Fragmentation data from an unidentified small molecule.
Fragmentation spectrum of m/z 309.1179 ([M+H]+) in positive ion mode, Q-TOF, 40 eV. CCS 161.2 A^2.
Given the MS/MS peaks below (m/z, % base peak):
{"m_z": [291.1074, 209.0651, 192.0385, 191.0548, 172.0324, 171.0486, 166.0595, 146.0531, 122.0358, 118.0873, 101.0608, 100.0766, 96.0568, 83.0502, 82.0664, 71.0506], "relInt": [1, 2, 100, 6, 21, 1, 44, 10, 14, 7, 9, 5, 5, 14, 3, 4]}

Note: [M+H]+ assumed; M = 309.1179 - 1.0073 = 308.1106 Da.
formula_candidates=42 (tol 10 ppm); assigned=C11H15F3N4O3; error=+3.2 ppm; rdbe=5
Here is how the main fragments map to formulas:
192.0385 C6H5F3N3O+, loss of C5H11NO2
191.0548 C6H6F3N4+, loss of C5H10O3
166.0595 C5H7F3N3+, loss of C6H9NO3
118.0873 C5H12NO2+, loss of C6H4F3N3O
101.0608 C5H9O2+, loss of C6H7F3N4O
100.0766 C5H10NO+, loss of C6H6F3N3O2
83.0502 C5H7O+, loss of C6H9F3N4O2
71.0506 C4H7O+, loss of C7H9F3N4O2
Fragmentation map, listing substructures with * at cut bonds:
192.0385 *C(=O)Nc1ccn(CC(F)(F)F)n1
166.0595 *Nc1ccn(CC(F)(F)F)n1
118.0873 *NC1(CO)CCOC1
101.0608 *C1(CO)CCOC1
Our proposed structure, O=C(Nc1ccn(CC(F)(F)F)n1)NC1(CO)CCOC1, matches the formula C11H15F3N4O3.
